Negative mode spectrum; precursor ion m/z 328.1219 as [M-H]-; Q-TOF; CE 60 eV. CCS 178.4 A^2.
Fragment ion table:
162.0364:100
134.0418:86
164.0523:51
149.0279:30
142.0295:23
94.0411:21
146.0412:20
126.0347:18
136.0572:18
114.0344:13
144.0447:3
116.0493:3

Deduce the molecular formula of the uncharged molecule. C16H16FN5O2
Structure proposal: O=C1CC(C(=O)NCCNc2ncccn2)c2ccc(F)cc2N1
